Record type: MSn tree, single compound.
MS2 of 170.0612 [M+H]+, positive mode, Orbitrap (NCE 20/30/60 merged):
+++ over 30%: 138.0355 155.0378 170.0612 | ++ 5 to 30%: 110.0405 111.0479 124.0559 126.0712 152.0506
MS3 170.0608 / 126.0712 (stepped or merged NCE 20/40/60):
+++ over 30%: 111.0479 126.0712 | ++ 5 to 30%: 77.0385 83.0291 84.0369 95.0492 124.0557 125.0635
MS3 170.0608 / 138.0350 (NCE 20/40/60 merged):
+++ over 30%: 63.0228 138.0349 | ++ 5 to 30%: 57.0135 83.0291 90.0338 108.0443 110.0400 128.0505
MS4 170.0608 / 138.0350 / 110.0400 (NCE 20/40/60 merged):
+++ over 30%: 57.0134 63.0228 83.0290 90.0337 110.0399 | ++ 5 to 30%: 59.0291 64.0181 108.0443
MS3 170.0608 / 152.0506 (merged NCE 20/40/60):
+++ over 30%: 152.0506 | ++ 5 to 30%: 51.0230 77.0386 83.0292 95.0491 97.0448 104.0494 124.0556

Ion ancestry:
C8H9FNO2+, minus CO2 gives C7H9FN+
C8H9FNO2+, minus CH4O gives C7H5FNO+, minus CO gives C6H5FN+
C8H9FNO2+, minus H2O gives C8H7FNO+
Elemental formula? C8H8FNO2. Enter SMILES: CNc1ccc(C(=O)O)cc1F.
